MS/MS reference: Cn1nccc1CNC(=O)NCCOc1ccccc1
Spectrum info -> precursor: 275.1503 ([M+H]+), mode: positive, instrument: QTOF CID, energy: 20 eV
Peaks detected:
**HIGH, 30-100%** 83.0610 [C4H7N2+], 95.0609 [C5H7N2+], 138.0665 [C6H8N3O+], 138.0917 [C8H12NO+], 181.1088 [C8H13N4O+], 275.1509 [C14H19N4O2+]
CCS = 163.9
